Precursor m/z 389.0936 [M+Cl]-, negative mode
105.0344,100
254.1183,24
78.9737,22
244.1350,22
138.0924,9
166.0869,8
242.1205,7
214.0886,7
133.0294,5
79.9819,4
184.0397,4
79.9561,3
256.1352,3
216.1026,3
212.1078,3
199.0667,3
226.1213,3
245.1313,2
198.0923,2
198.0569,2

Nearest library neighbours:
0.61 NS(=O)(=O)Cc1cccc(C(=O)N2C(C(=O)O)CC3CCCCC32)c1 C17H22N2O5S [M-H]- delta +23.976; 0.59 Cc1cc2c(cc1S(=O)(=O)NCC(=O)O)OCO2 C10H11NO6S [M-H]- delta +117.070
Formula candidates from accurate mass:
C16H22N2O5S (-2.1 ppm), C14H21F3N2O3S (+4.8 ppm), C9H20ClFN10S (-6.7 ppm); 90 CHNOPSFCl formulas within 10 ppm
Empirical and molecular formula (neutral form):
C16H22N2O5S
Give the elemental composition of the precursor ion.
C16H22ClN2O5S-
Annotate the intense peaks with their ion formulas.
254.1183 C16H16NO2-; 105.0344 C7H5O-; 78.9737 HNO2S-
Going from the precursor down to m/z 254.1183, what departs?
ClH6NO3S
Which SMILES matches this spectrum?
C(=O)(O)CCC1CCCCN1C(=O)c1cccc(CS(N)(=O)=O)c1
Instrument:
Bruker timsTOF Pro 2
Which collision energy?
60 eV
Collision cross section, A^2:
184.9
